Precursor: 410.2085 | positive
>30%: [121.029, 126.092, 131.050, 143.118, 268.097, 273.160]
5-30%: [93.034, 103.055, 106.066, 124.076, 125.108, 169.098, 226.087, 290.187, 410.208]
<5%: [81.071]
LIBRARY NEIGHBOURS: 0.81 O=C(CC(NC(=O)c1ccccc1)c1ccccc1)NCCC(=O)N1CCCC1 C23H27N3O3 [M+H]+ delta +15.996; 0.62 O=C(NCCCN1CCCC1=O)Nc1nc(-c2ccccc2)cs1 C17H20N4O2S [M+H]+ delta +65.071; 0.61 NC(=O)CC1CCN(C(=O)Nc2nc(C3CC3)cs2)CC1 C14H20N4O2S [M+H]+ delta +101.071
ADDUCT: [M+H]+
FORMULA: C23H27N3O4
PRECURSOR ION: C23H28N3O4+
SMILES: NC(=O)CC1CCCN(C(=O)CC(NC(=O)c2ccc(O)cc2)c2ccccc2)C1
NAME: N-{3-[3-(carbamoylmethyl)piperidin-1-yl]-3-oxo-1-phenylpropyl}-4-hydroxybenzamide
INSTRUMENT: Bruker timsTOF Pro 2
COLLISION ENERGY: 20/40/60 eV combined
CCS: 203.3
